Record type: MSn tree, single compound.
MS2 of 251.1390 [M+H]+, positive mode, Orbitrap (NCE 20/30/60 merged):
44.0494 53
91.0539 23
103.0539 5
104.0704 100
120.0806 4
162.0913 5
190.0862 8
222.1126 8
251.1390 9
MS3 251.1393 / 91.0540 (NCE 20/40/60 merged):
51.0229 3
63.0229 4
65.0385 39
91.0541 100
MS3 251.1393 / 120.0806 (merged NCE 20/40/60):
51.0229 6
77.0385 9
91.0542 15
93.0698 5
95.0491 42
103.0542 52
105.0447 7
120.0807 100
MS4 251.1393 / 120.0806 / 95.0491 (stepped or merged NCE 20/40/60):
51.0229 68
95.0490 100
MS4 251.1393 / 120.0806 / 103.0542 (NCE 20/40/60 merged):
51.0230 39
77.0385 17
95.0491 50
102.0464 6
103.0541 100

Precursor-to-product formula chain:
C13H19N2O3+, minus C6H12N2O3 gives C7H7+
C13H19N2O3+, minus C5H9NO3 gives C8H10N+, minus H3N gives C8H7+
FORMULA: C13H18N2O3
SMILES: COC(=O)C(C)NC(=O)C(CN)c1ccccc1
